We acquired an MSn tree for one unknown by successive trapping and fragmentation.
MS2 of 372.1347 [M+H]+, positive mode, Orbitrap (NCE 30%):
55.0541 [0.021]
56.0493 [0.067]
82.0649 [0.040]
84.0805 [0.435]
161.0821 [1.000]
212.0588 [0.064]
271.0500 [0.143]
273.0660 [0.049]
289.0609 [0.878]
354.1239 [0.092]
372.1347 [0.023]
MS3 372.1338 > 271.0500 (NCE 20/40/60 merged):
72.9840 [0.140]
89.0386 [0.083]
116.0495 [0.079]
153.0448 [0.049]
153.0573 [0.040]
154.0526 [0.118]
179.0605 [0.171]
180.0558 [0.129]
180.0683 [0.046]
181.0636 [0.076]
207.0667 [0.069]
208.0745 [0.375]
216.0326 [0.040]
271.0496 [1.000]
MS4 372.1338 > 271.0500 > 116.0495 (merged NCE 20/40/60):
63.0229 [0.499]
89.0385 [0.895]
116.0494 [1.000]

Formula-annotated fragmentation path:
C17H19ClN7O+ -(C5H11NO)-> C12H8ClN6+
{"formula": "C17H18ClN7O", "class": "Carboxylic acids and derivatives / Carboxylic acid derivatives", "smiles": "O=C(Nc1cn[nH]c1-c1ccccn1)c1nn(C2CCNCC2)cc1Cl"}
